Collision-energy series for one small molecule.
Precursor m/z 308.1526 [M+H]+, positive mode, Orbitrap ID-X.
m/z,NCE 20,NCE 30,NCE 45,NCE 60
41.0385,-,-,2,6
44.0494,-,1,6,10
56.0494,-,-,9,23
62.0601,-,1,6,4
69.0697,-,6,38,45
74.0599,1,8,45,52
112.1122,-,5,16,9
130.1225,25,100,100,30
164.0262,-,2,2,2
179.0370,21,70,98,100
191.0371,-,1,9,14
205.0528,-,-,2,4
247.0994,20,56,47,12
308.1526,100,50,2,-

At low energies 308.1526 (C16H23ClN3O+) dominates the spectrum; 179.0370 (C9H8ClN2+) does so at high energies.
{"fragments": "247.0994 C14H16ClN2+, 191.0371 C10H8ClN2+, 179.0370 C9H8ClN2+, 130.1225 C7H16NO+, 112.1122 C7H14N+, 74.0599 C3H8NO+, 69.0697 C5H9+, 56.0494 C3H6N+", "formula": "C16H22ClN3O", "smiles": "CC(CCCNCCO)Nc1ccnc2cc(Cl)ccc12", "name": "Cletoquine"}
